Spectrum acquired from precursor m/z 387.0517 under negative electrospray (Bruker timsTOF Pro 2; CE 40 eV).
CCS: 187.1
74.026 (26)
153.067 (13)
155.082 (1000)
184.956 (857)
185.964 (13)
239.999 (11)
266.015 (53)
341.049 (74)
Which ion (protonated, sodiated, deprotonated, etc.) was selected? [M+HCOO]-
What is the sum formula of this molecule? C15H16Cl2N2O3
What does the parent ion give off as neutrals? CH2O2 (formic acid from the adduct) to 341.049
Canonical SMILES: C(C(=O)N1CCC2OCC(=O)NC2C1)c1ccc(Cl)c(Cl)c1
